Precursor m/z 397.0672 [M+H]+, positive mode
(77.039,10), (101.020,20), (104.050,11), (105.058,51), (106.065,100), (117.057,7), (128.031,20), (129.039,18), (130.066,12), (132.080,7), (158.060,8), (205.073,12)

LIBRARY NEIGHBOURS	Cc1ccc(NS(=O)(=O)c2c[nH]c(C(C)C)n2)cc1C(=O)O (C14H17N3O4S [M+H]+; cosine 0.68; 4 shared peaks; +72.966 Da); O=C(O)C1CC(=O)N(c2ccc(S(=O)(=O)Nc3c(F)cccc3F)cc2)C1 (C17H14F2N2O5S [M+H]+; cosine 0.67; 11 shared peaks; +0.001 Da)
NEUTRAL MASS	396.0591
FORMULA	C17H14F2N2O5S
DIAGNOSTIC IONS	77.039 = phenyl
SMILES	O=S(=O)(Nc1ccc(F)cc1F)c1ccc(N2CC(C(=O)O)CC2=O)cc1
INSTRUMENT	Bruker timsTOF Pro 2
COLLISION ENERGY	60 eV
CCS	190.8
